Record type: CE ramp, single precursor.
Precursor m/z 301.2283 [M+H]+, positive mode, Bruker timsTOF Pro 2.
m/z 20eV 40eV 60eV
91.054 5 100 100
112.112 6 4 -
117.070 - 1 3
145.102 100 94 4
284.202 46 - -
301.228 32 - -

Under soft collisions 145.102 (C11H13+) leads; under hard collisions 91.054 (C7H7+) leads.
Main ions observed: 284.202 C19H26NO+; 145.102 C11H13+; 91.054 C7H7+. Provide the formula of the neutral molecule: C19H28N2O. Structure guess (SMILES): CC1(C)CN(C(=O)C2(c3ccccc3)CCCC2)CCC1N.
